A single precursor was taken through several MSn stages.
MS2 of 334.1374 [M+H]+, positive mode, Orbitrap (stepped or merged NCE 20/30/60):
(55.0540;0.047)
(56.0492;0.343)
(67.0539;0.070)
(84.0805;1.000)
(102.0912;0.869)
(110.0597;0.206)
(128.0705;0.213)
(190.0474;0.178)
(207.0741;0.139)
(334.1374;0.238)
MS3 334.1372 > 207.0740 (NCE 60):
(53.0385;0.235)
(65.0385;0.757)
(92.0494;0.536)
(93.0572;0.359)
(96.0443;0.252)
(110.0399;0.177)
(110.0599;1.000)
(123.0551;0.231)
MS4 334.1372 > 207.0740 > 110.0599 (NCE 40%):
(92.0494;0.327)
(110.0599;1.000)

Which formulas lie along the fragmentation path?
C14H19F3N3O3+ -(C6H9NO2)-> C8H10F3N2O+ -(C2H2F3N)-> C6H8NO+
1. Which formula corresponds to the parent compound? C14H18F3N3O3
2. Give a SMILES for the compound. O=C(NCc1cccnc1OCC(F)(F)F)N1CCCC(O)C1
3. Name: 3-hydroxy-N-{[2-(2,2,2-trifluoroethoxy)pyridin-3-yl]methyl}piperidine-1-carboxamide
